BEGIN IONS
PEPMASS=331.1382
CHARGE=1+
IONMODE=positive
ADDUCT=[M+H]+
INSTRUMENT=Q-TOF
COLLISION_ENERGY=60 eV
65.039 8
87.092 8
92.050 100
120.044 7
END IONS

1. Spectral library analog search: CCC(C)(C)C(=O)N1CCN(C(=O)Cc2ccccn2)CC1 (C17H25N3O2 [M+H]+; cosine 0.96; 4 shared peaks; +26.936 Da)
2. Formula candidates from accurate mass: C14H17F3N4O2 (+1.7 ppm), C13H22ClF3N2O2 (-3.8 ppm), C9H20F2N6O3S (+7.1 ppm), C9H24ClN6O3P (-8.1 ppm), C14H22F4O2S (+9.9 ppm); 58 CHNOPSFCl formulas within 10 ppm
3. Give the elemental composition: C14H17F3N4O2
4. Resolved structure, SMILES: C1CN(C(=O)Cc2ccccn2)CCN1C(=O)NCC(F)(F)F
